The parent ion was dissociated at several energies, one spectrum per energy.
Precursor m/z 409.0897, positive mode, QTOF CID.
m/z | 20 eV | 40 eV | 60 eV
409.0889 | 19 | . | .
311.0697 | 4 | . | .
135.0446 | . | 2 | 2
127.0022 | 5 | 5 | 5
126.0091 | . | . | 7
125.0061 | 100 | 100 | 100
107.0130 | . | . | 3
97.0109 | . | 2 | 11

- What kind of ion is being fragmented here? [M+H]+
- Main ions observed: 125.0061 C6H5OS+; 97.0109 C5H5S+
- Give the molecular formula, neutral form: C18H20N2O5S2
- Structure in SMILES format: Cc1ccsc1C(=O)N1CCN(S(=O)(=O)c2ccc3c(c2)OCCO3)CC1
